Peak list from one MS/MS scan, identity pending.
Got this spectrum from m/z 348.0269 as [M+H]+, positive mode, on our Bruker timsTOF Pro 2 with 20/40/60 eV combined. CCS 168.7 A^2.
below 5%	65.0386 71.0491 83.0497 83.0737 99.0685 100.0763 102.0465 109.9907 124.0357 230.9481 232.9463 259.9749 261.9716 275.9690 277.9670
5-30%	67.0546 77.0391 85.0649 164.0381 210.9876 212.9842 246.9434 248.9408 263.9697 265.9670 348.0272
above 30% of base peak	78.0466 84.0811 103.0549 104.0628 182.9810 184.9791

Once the [M+H]+ adduct is accounted for, M = 348.0269 - 1.0073 = 347.0196 Da.
Elemental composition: C13H18BrNO3S, +1.6 ppm, RDBE 5.
Interpreting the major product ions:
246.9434 C8H8BrO2S+, loss of C5H11NO
182.9810 C8H8Br+, loss of C5H11NO3S
164.0381 C5H10NO3S+, loss of C8H9Br
104.0628 C8H8+, loss of C5H11BrNO3S
103.0549 C8H7+, loss of C5H12BrNO3S
85.0649 C5H9O+, loss of C8H10BrNO2S
84.0811 C5H10N+, loss of C8H9BrO3S
Fragment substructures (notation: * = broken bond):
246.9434 *S(=O)(=O)c1cc(C)c(Br)cc1C
182.9810 *c1cc(C)c(Br)cc1C
164.0381 *S(=O)(=O)NCC1CCCO1
104.0628 *c1cc(C)c(*)cc1C
Conclusion: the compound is S(=O)(=O)(NCC1CCCO1)c1cc(C)c(Br)cc1C, formula C13H18BrNO3S.
No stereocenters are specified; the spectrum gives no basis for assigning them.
